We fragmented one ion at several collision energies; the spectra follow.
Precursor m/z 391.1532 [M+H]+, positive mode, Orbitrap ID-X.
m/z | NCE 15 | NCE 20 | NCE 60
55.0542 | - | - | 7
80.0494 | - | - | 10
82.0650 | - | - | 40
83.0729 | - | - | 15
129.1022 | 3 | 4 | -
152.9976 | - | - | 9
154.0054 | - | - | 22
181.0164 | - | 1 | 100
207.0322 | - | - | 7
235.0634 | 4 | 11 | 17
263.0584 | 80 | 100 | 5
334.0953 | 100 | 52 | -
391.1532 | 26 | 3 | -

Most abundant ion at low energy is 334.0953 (C16H17ClN3O3+); at high energy it is 181.0164 (C8H6ClN2O+).
1. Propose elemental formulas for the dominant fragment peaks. 334.0953 C16H17ClN3O3+, 263.0584 C13H12ClN2O2+, 235.0634 C12H12ClN2O+, 181.0164 C8H6ClN2O+, 154.0054 C7H5ClNO+, 83.0729 C5H9N+, 82.0650 C5H8N+
2. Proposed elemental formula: C19H23ClN4O3
3. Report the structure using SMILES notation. c1cc2onc(N3CCC(C(=O)N(C)CC(=O)NC4CC4)CC3)c2cc1Cl
